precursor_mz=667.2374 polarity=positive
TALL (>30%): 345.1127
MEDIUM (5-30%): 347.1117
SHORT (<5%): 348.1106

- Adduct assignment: [2M+Na]+
- What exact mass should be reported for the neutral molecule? 322.1239
- Molecular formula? C17H22O4S
- Exercise: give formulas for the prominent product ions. 345.1127 C17H22NaO4S+
- Calculate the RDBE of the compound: 7
- Instrument: Bruker timsTOF Pro 2
- Which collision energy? 20 eV
- CCS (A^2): 253.3
